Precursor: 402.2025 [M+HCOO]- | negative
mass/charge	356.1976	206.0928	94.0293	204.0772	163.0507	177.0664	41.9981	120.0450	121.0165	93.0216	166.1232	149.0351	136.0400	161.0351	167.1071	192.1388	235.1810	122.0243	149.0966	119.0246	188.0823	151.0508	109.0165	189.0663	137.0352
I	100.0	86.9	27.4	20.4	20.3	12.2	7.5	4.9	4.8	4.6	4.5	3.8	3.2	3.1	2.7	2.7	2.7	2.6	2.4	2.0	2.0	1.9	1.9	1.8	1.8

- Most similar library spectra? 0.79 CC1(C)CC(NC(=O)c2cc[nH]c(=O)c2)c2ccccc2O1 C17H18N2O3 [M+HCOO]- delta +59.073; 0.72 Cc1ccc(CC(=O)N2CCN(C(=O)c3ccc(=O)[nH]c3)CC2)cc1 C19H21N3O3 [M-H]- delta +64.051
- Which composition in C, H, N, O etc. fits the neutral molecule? C20H27N3O3
- Looking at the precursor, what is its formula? C21H28N3O5-
- Precursor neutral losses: CH2O2 (formic acid from the adduct) to 356.1976
- Key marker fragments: 41.9981 = cyanate
- Molecular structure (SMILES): C1CCCC(C2CC2C(=O)N2CCN(C(=O)c3ccc(=O)[nH]c3)CC2)C1
- Instrument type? Orbitrap ID-X
- Energy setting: 60% (normalized)
